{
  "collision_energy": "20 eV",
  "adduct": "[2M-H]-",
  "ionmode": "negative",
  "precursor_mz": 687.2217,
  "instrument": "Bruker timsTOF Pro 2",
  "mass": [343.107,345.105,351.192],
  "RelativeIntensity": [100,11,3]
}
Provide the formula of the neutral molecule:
C16H17ClN6O
Write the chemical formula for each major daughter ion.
343.107 C16H16ClN6O-
